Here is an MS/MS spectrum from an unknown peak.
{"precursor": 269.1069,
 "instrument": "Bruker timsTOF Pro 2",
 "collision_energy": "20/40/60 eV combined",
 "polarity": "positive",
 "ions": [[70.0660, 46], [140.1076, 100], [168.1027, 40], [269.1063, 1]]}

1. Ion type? [M+H]+
2. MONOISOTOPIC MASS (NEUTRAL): 268.0994
3. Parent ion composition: C11H17N4O2S+
4. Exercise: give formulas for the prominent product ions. 168.1027 C9H14NO2+; 140.1076 C8H14NO+; 70.0660 C4H8N+
5. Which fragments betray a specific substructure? 70.0660 = pyrrolinium (proline/pyrrolidine immonium)
6. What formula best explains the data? C11H16N4O2S
7. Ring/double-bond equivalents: 6
8. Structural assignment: CC(C)C(=O)N1CCCC1C(=O)Nc1nncs1
